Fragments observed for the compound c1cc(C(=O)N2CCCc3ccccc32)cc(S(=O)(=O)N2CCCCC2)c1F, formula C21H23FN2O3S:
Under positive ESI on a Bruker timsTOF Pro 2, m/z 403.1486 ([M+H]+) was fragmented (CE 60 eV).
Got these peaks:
s (> 30 %): 84.081 [C5H10N+] 95.029 [C6H4F+] 123.024 [C7H4FO+] 139.020 228.082 [C14H11FNO+]
m (5–30 %): 75.023 [C6H3+] 111.024 122.017 [C7H3FO+] 132.045 [C8H6NO+] 151.031 186.987 [C7H4FO3S+] 200.053
Collision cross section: 192.1
